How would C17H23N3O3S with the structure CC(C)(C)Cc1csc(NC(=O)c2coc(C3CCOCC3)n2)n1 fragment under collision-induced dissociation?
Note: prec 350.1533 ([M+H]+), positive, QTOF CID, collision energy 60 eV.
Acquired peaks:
INTENSE [over 30%] at m/z 77.040, 79.055, 94.066 [C6H8N+], 96.082 [C6H10N+], 106.066 [C7H8N+], 122.061 [C7H8NO+], 134.061 [C8H8NO+], 140.005 [C5H4N2OS+], 150.056 [C8H8NO2+], 152.071 [C8H10NO2+], 197.075 [C9H13N2OS+].
MODERATE [5 to 30%] at m/z 80.052, 93.058 [C6H7N+], 124.076 [C7H10NO+], 180.066 [C9H10NO3+], 181.031.
